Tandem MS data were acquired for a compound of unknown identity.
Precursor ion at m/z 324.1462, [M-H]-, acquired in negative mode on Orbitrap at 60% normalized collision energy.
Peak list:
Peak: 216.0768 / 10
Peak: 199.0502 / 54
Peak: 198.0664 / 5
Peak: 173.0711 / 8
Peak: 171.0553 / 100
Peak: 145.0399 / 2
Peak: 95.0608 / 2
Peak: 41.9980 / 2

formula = C17H19N5O2
smiles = Cc1n[nH]c(C)c1CNC(=O)CCc1nc(=O)c2ccccc2[nH]1
